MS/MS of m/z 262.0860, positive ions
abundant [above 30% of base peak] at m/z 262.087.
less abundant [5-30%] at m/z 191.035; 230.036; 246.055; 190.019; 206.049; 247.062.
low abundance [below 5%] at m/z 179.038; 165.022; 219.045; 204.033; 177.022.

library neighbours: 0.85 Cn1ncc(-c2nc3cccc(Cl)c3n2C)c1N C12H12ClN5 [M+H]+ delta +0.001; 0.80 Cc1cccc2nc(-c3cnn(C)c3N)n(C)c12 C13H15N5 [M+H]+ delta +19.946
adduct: [M+H]+
formula: C12H12ClN5
fragments: 247.062 C11H10ClN5+, 246.055 C11H9ClN5+, 230.036 C11H7ClN4+
neutral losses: CH3 (a methyl radical) to 247.062
groups: benzene ring; imidazole; pyrazole; aryl chloride
smiles: Cn1ncc(-c2nc3cc(Cl)ccc3n2C)c1N
name: 4-(5-chloro-1-methyl-1H-1,3-benzodiazol-2-yl)-1-methyl-1H-pyrazol-5-amine
instrument: Bruker timsTOF Pro 2
collision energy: stepped 20/40/60 eV
ccs: 157.2
